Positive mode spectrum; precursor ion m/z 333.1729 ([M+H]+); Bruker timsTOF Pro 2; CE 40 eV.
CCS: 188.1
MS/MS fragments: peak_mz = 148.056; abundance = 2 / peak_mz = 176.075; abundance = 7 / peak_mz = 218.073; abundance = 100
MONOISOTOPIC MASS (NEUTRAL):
332.1649
From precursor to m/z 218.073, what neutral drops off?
C6H13NO
What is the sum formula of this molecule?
C17H21FN4O2
What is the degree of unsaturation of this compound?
9
Q: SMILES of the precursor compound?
COC1CCCN(C(=O)NCc2ccc(-n3ccnc3)c(F)c2)C1
